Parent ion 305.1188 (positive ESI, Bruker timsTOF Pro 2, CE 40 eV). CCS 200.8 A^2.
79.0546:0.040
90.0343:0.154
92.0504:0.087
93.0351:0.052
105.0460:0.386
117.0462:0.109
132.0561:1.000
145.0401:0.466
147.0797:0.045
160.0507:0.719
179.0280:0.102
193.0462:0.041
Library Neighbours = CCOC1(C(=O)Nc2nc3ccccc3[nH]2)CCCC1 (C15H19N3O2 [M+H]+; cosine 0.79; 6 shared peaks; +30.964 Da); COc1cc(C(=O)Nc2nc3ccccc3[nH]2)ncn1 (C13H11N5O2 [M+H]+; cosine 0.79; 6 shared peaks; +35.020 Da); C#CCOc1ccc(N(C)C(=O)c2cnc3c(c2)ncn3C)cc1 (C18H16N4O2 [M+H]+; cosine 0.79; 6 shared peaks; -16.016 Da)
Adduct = [M+H]+
Candidate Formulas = C9H19ClF2N4O3 (+0.5 ppm), C12H20F4O2S (-1.6 ppm), C13H22ClN2O2P (+2.6 ppm), C13H16N6OS (+2.9 ppm), C7H19Cl2FN8 (+7.1 ppm); 49 CHNOPSFCl formulas within 10 ppm
Formula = C13H16N6OS
Fragments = 93.0351 C6H5O+, 92.0504 C6H6N+, 90.0343 C6H4N+
Smiles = Nc1nnnn1-c1cccc(C(=O)N2CCCSCC2)c1
